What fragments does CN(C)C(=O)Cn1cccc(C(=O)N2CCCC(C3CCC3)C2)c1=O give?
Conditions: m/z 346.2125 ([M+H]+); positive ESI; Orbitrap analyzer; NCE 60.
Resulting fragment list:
207.076  11 C10H11N2O3+, 179.081  4 C9H11N2O2+, 164.034  3 C8H6NO3+, 162.018  4 C8H4NO3+, 154.049  13, 152.143  4, 150.127  11 C10H16N+, 136.039  36 C7H6NO2+, 122.096  12 C8H12N+, 107.012  7 C6H3O2+, 106.028  11 C6H4NO+, 86.060  70 C4H8NO+, 81.070  8 C6H9+, 80.049  23 C5H6N+, 68.049  4 C4H6N+, 58.065  100 C3H8N+, 44.049  19 C2H6N+, 43.018  6 C2H3O+
